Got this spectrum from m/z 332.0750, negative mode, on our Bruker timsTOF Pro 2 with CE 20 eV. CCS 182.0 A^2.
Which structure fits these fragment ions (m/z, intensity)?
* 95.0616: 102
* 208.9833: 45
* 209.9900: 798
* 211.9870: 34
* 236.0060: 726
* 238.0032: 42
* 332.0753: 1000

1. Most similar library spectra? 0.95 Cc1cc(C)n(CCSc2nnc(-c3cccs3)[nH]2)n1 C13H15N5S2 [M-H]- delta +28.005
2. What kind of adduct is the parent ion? [M-H]-
3. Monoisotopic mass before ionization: 333.0815
4. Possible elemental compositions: C15H16ClN5S (+2.3 ppm), C8H15F3N5O4P (+2.7 ppm), C12H22ClF2NOS2 (+7.0 ppm); 76 CHNOPSFCl formulas within 10 ppm
5. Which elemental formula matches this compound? C15H16ClN5S
6. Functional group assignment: thioether, benzene ring, pyrazole, aryl chloride
7. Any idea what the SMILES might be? Cc1cc(C)n(CCSc2nnc(-c3ccc(Cl)cc3)[nH]2)n1
